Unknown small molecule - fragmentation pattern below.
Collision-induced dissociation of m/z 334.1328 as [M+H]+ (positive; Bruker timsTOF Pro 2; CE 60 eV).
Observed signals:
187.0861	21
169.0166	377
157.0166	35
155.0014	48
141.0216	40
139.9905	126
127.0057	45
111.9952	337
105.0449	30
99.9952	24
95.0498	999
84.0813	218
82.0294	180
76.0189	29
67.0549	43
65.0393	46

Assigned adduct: [M+H]+. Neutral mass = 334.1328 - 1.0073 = 333.1255 Da.
55 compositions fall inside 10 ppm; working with C17H20ClN3O2 (+3.4 ppm; RDBE 9).
Reading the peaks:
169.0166 C7H6ClN2O+, loss of C10H15NO
155.0014 C6H4ClN2O+, loss of C11H17NO
139.9905 C6H3ClNO+, loss of C11H18N2O
111.9952 C5H3ClN+, loss of C12H18N2O2
95.0498 C6H7O+, loss of C11H14ClN3O
84.0813 C5H10N+, loss of C12H11ClN2O2; tetrahydropyridinium (piperidine type)
82.0294 C4H4NO+, loss of C13H17ClN2O
Observed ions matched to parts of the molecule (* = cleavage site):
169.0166 *CNc1ncc(C(*)=O)cc1Cl
155.0014 *Nc1ncc(C(*)=O)cc1Cl
139.9905 *C(=O)c1cnc(*)c(Cl)c1
111.9952 *c1cnc(*)c(Cl)c1
Everything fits 3-chloro-N-[(3-methylfuran-2-yl)methyl]-5-(piperidine-1-carbonyl)pyridin-2-amine, C17H20ClN3O2, SMILES Cc1ccoc1CNc1ncc(C(=O)N2CCCCC2)cc1Cl.
